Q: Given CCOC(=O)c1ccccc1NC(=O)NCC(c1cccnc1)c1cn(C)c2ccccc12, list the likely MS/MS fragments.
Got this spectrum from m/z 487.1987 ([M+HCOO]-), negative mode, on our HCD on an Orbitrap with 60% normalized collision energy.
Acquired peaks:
"161.035","100" "44.998","24"[CHO2-] "136.040","14" "92.050","5"[C6H6N-] "41.998","3"[CNO-] "164.071","3"
